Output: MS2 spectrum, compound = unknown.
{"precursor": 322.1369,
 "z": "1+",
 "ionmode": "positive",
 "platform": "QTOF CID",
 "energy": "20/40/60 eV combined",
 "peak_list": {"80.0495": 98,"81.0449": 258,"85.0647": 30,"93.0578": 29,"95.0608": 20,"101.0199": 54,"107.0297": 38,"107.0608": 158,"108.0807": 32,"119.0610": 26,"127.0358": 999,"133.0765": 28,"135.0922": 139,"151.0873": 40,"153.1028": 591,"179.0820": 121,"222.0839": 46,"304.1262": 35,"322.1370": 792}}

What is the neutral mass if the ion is [M+H]+? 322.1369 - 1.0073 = 321.1296 Da.
Accurate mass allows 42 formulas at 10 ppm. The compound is C16H17F2N3O2 (+2.3 ppm, 9 rings plus double bonds).
Explained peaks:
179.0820 C9H11N2O2+, loss of C7H7F2N
135.0922 C8H11N2+, loss of C8H7F2NO2
127.0358 C7H5F2+, loss of C9H13N3O2
107.0608 C6H7N2+, loss of C10H11F2NO2
81.0449 C4H5N2+, loss of C12H13F2NO2
Our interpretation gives (2R,3R)-N-[(2,5-difluorophenyl)methyl]-2-(1H-pyrazol-4-yl)oxane-3-carboxamide (C16H17F2N3O2): O=C(NCc1cc(F)ccc1F)C1CCCOC1c1cn[nH]c1
